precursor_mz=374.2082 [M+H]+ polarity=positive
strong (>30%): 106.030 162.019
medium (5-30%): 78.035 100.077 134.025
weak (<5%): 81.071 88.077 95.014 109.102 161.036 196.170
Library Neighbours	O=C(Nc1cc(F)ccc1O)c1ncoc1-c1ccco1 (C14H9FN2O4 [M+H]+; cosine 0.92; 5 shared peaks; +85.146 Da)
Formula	C20H27N3O4
Diagnostic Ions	100.077 = methylene-morpholinium
Groups	amide, tertiary amine, morpholine, furan
Smiles	O=C(NCC1(CN2CCOCC2)CCCCC1)c1ncoc1-c1ccco1
Instrument	Bruker timsTOF Pro 2
Collision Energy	60 eV
Ccs	185.6
